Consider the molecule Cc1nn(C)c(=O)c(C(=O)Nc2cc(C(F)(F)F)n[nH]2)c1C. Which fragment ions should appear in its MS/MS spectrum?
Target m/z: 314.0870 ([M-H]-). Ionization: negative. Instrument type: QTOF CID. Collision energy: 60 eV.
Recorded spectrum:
**STRONG (> 30 %)** 82.010, 100.000 [C4F2N-], 150.029 [C4H3F3N3-], 176.008 [C5HF3N3O-]
**MEDIUM (5–30 %)** 81.002, 102.017 [C4H2F2N-], 127.996, 130.022 [C4H2F2N3-]
**WEAK (≤ 5 %)** 92.996, 120.007 [C4HF3N-]
CCS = 171.1
